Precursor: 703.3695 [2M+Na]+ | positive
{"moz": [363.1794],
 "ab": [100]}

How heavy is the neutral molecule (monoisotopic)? 340.1899
Composition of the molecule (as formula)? C19H24N4O2
Annotate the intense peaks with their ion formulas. 363.1794 C19H24N4NaO2+
Instrument: Bruker timsTOF Pro 2
CE: 40 eV
CCS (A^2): 277.4
